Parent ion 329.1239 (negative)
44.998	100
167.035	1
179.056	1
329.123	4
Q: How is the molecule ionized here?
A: [M+HCOO]-
Q: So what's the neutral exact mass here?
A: 284.1260
Q: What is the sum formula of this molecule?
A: C14H20O6
Q: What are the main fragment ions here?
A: 44.998 CHO2-
Q: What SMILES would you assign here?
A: C1(O)C(OCCc2ccccc2)OC(CO)C(O)C1O
Q: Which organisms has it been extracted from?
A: Rosa gallica, Rhodiola sachalinensis and others
Q: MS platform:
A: Orbitrap ID-X
Q: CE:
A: 15% (normalized)
